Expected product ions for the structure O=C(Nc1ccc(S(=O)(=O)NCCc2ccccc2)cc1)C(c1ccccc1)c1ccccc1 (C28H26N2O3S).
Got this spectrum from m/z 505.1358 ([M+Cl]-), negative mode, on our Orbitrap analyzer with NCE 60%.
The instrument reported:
91.055/4% <C7H7->
165.071/3% <C13H9->
167.087/100% <C13H11->
181.992/10% <C7H4NO3S->
197.003/17% <C7H5N2O3S->
301.066/14%
